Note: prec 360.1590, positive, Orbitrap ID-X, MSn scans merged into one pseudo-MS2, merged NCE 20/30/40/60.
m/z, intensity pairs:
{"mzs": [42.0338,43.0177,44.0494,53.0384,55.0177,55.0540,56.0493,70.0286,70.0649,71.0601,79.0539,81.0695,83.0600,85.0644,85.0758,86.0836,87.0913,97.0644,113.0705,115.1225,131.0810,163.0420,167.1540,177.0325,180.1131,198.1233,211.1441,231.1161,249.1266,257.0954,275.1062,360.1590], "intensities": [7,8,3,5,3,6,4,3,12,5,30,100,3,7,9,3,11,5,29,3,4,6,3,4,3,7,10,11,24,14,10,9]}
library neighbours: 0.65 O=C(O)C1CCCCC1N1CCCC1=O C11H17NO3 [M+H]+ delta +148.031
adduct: [M+H]+
neutral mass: 359.1515
formula: C15H25N3O5S
fragments: 257.0954 C11H17N2O3S+, 249.1266 C10H21N2O3S+, 113.0705 C5H9N2O+, 81.0695 C6H9+, 79.0539 C6H7+
groups: amide; sulfonamide; piperazine
smiles: O=C(NC1CC1)C(=O)N1CCN(S(=O)(=O)CC2CCCCO2)CC1
